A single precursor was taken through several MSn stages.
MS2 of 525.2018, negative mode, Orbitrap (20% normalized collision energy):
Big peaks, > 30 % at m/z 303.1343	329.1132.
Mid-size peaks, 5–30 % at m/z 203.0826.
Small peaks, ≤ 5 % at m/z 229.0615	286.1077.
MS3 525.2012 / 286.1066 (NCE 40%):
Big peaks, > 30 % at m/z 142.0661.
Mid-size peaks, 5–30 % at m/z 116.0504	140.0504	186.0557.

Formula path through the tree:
C31H29N2O6-, minus C15H13NO2 gives C16H16NO4-
- What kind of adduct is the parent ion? [M-H]-
- Formula: C31H30N2O6
- Molecule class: Fluorenes
- What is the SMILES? CC(C)(C)OC(=O)n1cc(CC(NC(=O)OCC2c3ccccc3-c3ccccc32)C(=O)O)c2ccccc21
- Name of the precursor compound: Fmoc-D-Trp(Boc)-OH
